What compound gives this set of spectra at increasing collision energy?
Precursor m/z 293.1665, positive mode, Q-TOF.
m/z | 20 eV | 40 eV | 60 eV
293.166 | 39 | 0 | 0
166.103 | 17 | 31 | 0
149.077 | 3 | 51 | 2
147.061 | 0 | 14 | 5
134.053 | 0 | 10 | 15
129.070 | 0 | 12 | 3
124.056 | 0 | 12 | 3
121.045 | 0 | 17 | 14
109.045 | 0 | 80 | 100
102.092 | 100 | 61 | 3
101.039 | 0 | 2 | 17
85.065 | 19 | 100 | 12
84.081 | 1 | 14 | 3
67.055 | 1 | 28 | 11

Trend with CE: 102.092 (C5H12NO+) dominant early, 109.045 (C7H6F+) dominant late.
{"adduct": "[M+H]+", "formula": "C16H21FN2O2", "smiles": "O=C(NCC1(c2cccc(F)c2)CC1)NC1CCCOC1"}
